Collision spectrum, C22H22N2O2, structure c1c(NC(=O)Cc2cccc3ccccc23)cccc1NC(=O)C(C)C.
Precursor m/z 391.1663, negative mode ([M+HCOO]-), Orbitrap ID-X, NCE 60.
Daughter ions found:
strong (>30%): 141.0702 [C11H9-] 203.0818 [C11H11N2O2-]
medium (5-30%): 44.9977 133.0401 [C7H5N2O-] 177.1025 [C10H13N2O-]
weak (<5%): 107.0608 [C6H7N2-] 167.0494 [C12H7O-]
